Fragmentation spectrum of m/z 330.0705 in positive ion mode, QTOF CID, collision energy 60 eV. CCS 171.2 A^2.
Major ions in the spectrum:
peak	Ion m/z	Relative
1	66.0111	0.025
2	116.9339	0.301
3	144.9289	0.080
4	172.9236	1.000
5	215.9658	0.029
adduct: [M+H]+
formula: C14H20BrNO3
smiles: CC1CCCCC1OCCNC(=O)c1ccc(Br)o1
